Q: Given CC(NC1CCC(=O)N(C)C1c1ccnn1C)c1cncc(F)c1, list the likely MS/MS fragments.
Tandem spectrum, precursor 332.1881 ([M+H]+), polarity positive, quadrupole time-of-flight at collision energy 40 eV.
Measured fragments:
strong (>30%): 95.0609 124.0560 136.0874 150.1034 178.0981
medium (5-30%): 109.0767 110.0719 124.0874 133.0765 148.0877 177.0899
weak (<5%): 83.0610 96.0250 97.0453 98.0602 119.0604 126.0722 149.0947 218.1093
CCS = 175.5
